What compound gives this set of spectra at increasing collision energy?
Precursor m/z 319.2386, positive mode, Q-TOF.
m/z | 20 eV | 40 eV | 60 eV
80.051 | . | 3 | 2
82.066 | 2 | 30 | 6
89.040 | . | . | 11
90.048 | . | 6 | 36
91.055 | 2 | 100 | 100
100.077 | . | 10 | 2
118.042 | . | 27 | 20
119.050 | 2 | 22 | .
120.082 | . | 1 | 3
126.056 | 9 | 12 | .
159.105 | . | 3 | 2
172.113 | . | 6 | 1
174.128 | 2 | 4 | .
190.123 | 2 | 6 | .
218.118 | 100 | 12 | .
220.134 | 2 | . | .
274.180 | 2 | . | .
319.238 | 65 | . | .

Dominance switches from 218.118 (C13H16NO2+) to 91.055 (C7H7+) across the collision energy range.
1. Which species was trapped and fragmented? [M+H]+
2. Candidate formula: C19H30N2O2
3. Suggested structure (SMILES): CN(C)Cc1ccc(C(=O)N2CCCC2COC(C)(C)C)cc1
